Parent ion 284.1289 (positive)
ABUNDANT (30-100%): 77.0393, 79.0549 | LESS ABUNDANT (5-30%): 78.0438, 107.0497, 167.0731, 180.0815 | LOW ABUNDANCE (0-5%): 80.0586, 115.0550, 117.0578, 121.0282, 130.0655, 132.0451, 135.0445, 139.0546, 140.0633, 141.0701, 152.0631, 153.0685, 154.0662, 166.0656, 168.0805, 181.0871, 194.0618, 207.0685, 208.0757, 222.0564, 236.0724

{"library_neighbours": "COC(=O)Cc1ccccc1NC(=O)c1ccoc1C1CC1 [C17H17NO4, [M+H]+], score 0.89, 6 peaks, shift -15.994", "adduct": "[M+H]+", "neutral_mass": "283.1208", "formula": "C17H17NO3", "diagnostic_ions": "77.0393 = phenyl", "smiles": "O=C(c1ccoc1C1CC1)N1c2ccccc2CC1CO", "instrument": "Bruker timsTOF Pro 2", "collision_energy": "60 eV", "ccs": "165.1"}
